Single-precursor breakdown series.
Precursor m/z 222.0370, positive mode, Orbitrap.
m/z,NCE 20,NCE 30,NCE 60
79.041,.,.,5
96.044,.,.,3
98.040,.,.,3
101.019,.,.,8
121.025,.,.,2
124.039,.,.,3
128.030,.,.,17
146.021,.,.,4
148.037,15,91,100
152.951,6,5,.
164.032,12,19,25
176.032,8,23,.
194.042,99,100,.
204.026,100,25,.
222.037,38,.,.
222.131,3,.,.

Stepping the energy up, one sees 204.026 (C8H5F3NO2+) lose its lead to 148.037 (C6H5F3N+).
Adduct:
[M+H]+
Give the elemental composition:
C8H6F3NO3
Structure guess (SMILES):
O=C(O)Cn1cc(C(F)(F)F)ccc1=O
